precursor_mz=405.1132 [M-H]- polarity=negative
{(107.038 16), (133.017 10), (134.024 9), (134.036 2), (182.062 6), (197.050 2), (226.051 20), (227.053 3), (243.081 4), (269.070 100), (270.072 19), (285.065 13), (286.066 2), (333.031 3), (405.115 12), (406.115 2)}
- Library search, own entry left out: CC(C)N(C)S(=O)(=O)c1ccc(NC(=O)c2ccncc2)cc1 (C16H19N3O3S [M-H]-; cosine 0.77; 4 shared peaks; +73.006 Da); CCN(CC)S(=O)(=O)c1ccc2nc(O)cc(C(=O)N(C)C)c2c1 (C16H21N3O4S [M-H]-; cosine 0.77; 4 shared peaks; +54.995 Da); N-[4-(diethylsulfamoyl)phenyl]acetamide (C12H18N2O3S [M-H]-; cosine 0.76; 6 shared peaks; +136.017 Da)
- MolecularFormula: C19H22N2O6S
- Enter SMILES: CCN(CC)S(=O)(=O)c1ccc(O)c(NC(=O)c2cccc3c2OCCO3)c1
- Instrument: Bruker timsTOF Pro 2
- CE: 40 eV
- Collision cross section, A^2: 199.1
